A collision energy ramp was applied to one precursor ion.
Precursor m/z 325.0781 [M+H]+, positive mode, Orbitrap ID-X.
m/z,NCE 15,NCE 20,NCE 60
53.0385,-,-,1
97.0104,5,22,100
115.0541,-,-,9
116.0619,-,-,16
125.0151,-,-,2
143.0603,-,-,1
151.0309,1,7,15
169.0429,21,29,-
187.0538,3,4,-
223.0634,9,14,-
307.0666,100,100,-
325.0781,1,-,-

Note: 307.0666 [C15H16ClN2OS+] is the top peak at low CE, replaced by 97.0104 [C5H5S+] once the energy is high.
formula	C15H17ClN2O2S
smiles	O=C(NCCC(O)c1cccc(Cl)c1)NCc1cccs1
